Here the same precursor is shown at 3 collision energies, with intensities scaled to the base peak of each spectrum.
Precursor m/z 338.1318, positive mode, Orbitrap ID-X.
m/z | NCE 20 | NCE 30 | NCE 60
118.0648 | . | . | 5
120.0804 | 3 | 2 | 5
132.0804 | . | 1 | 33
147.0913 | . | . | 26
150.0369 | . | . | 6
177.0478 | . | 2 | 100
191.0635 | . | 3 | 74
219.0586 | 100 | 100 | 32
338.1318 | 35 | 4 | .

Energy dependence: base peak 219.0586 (C11H11N2OS+) at low CE -> 177.0478 (C9H9N2S+) at high CE.
Precursor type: [M+H]+. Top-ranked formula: C19H19N3OS. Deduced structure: Cc1cc2nc(SCC(=O)N3CCc4ccccc43)[nH]c2cc1C. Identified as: 2-(2,3-dihydro-1H-indol-1-yl)-2-oxoethyl 5,6-dimethyl-1H-benzimidazol-2-yl sulfide.
